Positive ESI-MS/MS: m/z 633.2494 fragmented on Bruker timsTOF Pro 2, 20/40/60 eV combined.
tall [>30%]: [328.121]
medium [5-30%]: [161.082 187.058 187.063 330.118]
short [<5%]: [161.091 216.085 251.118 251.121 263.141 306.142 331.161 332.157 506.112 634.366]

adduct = [2M+Na]+
formula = C14H19N5OS
fragments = 328.121 C14H19N5NaOS+
smiles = CCc1ccc(CNC(=O)NCc2nnc3n2CCC3)s1
